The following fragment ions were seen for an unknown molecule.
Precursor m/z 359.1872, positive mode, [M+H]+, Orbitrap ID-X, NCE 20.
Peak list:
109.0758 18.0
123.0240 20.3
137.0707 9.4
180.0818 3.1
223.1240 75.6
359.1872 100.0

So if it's [M+H]+, the molecule itself is 359.1872 - 1.0073 = 358.1799 Da.
Taking C19H23FN4O2 from the 32 candidates at 5 ppm (-1.6 ppm error, RDBE 10).
Consistent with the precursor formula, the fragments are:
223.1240 C12H16FN2O+, loss of C7H8N2O
180.0818 C10H11FNO+, loss of C9H13N3O
137.0707 C7H9N2O+, loss of C12H15FN2O
123.0240 C7H4FO+, loss of C12H20N4O
109.0758 C6H9N2+, loss of C13H15FN2O2
Portions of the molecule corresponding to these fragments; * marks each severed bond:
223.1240 *N1CCCN(C(=O)c2ccc(F)cc2)CC1
137.0707 *C(=O)Cc1c(C)n[nH]c1C
123.0240 *C(=O)c1ccc(F)cc1
109.0758 *Cc1c(C)n[nH]c1C
Hit: 2-(3,5-dimethyl-1H-pyrazol-4-yl)-1-[4-(4-fluorobenzoyl)-1,4-diazepan-1-yl]ethan-1-one, C19H23FN4O2, Cc1n[nH]c(C)c1CC(=O)N1CCCN(C(=O)c2ccc(F)cc2)CC1
